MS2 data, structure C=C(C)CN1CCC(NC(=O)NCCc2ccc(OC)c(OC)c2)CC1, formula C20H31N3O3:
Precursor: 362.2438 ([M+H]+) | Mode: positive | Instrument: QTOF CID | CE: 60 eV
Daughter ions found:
strong (>30%): 138.1285 [C9H16N+] 82.0651 [C5H8N+] 84.0809 [C5H10N+] 150.0682 125.0713 [C6H9N2O+] 165.0919 [C10H13O2+]
medium (5-30%): 110.0969 [C7H12N+] 181.1344 [C10H17N2O+] 108.0811 [C7H10N+] 135.0440 [C8H7O2+] 136.1129 [C9H14N+] 105.0700 [C8H9+]
Ion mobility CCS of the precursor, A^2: 181.8
